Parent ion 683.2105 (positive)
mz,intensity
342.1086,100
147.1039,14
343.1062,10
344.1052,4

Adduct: [2M+H]+
Formula: C15H17F2N3O2S
Instrument: Bruker timsTOF Pro 2
Collision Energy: 20 eV
Ccs: 248.7
